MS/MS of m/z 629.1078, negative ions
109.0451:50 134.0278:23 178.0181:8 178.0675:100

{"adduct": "[2M-H]-", "formula": "C13H14FNO5S", "smiles": "O=C(O)C1CS(=O)(=O)CCN1C(=O)Cc1ccc(F)cc1", "instrument": "Bruker timsTOF Pro 2", "collision_energy": "60 eV", "ccs": "250.7"}
